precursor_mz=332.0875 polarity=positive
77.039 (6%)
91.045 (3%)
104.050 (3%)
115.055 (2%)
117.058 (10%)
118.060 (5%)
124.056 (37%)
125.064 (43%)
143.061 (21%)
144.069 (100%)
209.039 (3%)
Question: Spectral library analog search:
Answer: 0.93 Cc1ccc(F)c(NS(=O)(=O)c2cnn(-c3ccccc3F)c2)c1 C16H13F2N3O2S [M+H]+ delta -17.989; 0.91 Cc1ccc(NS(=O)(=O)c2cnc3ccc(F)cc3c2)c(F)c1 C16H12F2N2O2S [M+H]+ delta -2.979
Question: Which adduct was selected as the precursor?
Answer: [M+H]+
Question: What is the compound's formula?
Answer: C16H14FN3O2S
Question: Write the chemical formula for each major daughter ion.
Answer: 144.069 C9H8N2+, 143.061 C9H7N2+, 124.056 C7H7FN+, 77.039 C6H5+
Question: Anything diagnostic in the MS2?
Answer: 77.039 = phenyl
Question: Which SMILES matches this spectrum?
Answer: CN(c1ccccc1F)S(=O)(=O)c1cnn(-c2ccccc2)c1
Question: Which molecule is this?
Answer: N-(2-fluorophenyl)-N-methyl-1-phenyl-1H-pyrazole-4-sulfonamide
Question: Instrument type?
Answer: Bruker timsTOF Pro 2
Question: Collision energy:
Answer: 40 eV
Question: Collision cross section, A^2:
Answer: 175.2
